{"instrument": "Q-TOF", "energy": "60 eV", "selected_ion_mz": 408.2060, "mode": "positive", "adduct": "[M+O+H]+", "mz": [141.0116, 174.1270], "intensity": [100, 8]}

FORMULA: C21H30ClN3O2
FRAGMENTS: 174.1270 C12H16N+, 141.0116 C7H6ClO+
SMILES: O=C1NCCCN1C1CCN(Cc2cc(Cl)ccc2OC2CCCC2)CC1
NAME: 1-(1-{[5-chloro-2-(cyclopentyloxy)phenyl]methyl}piperidin-4-yl)-1,3-diazinan-2-one
